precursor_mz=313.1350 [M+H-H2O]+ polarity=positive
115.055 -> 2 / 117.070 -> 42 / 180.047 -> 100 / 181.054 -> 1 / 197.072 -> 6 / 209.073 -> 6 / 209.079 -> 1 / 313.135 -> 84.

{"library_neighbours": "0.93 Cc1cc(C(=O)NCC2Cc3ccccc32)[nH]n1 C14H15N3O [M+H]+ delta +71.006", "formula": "C18H19FN2O3", "precursor_ion": "C18H18FN2O2+", "smiles": "CC(=O)Nc1ccc(F)c(C(=O)NCC(O)Cc2ccccc2)c1", "instrument": "Bruker timsTOF Pro 2", "collision_energy": "20 eV", "ccs": "169.5"}
